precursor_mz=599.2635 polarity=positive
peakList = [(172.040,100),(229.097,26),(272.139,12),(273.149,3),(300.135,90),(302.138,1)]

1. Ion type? [2M+H]+
2. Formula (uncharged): C16H17N3O3
3. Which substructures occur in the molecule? amide, lactam, benzene ring
4. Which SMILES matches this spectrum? CC1C(=O)NCCCN1C(=O)c1ccc(-c2cnco2)cc1
5. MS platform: Bruker timsTOF Pro 2
6. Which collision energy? 20/40/60 eV combined
7. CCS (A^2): 249.5
